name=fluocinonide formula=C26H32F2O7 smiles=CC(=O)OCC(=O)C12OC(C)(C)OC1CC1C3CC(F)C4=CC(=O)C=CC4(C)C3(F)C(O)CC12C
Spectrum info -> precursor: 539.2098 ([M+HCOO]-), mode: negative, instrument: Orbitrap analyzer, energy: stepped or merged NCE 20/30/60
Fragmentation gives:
```
• 375.140  1.000
• 355.134  0.330
• 539.209  0.221
• 44.998  0.178
• 473.197  0.130
• 187.040  0.091
• 263.107  0.059
• 359.108  0.056
• 306.069  0.046
• 59.013  0.046
• 324.079  0.030
• 186.032  0.027
```
